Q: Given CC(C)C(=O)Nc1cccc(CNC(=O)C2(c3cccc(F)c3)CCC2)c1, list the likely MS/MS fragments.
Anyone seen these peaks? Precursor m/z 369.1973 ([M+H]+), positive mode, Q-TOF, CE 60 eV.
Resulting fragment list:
[106.0656, 100%][C7H8N+] [109.0451, 53%][C7H6F+] [105.0702, 25%] [91.0547, 24%][C7H7+] [79.0549, 18%] [77.0390, 17%][C6H5+] [133.0962, 16%] [121.0452, 15%][C8H6F+] [149.0764, 15%][C10H10F+] [131.0858, 15%][C10H11+] [176.1074, 13%][C11H14NO+] [148.1124, 12%][C10H14N+]
